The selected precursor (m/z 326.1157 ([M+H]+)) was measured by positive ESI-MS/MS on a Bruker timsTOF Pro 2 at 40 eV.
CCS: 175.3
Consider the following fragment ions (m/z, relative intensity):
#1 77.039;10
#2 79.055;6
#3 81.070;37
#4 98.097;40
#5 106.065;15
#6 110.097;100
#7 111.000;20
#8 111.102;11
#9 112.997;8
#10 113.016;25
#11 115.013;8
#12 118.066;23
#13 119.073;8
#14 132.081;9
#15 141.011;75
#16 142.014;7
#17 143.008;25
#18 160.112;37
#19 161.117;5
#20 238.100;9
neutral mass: 325.1081
precursor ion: C16H21ClNO4+
fragments: 141.011 C7H6ClO+, 113.016 C6H6Cl+, 110.097 C7H12N+, 98.097 C6H12N+, 81.070 C6H9+
diagnostic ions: 77.039 = phenyl
formula: C16H20ClNO4
rdbe: 7
groups: ester, amide, methoxy, benzene ring, aryl chloride
smiles: COC(=O)C1(NC(=O)COc2ccc(Cl)cc2)CCCCC1
